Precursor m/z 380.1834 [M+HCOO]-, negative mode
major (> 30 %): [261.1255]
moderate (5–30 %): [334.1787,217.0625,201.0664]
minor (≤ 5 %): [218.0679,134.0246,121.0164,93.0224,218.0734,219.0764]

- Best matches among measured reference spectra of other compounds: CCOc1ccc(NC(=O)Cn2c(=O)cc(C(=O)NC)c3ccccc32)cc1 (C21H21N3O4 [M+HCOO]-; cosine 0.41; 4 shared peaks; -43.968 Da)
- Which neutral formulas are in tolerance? C10H25N9O2S (0.0 ppm), C17H25N3O4 (+2.1 ppm), C10H22FN9O3 (+6.7 ppm), C15H24F3N3O2 (+9.4 ppm); 27 CHNOPSFCl formulas within 10 ppm
- Elemental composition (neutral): C17H25N3O4
- What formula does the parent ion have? C18H26N3O6-
- Exercise: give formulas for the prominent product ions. 334.1787 C17H24N3O4-; 261.1255 C14H17N2O3-; 217.0625 C11H9N2O3-; 201.0664 C11H9N2O2-; 134.0246 C7H4NO2-
- Which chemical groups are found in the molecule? amide, alcohol, pyridine, piperidine
- Structure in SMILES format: C1CCN(C(=O)c2ccc(OC(C)C)nc2)CC1(O)CC(=O)NC
- MS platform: Bruker timsTOF Pro 2
- Energy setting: 20/40/60 eV combined
- CCS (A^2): 194.0
